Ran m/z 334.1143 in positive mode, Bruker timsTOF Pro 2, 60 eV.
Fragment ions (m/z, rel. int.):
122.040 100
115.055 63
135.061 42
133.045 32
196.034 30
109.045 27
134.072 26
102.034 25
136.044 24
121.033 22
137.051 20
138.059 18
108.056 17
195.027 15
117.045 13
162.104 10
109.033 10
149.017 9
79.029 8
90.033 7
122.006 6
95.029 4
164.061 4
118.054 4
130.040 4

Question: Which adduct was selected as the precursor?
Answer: [M+H]+
Question: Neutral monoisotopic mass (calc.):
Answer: 333.1060
Question: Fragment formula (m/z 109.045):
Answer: C7H6F+
Question: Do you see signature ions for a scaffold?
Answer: 109.045 = fluorobenzyl
Question: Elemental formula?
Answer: C15H16FN5OS
Question: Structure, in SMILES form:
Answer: C(C)(C)(C)c1nc(CSc2nnc(-c3ccccc3F)[nH]2)no1
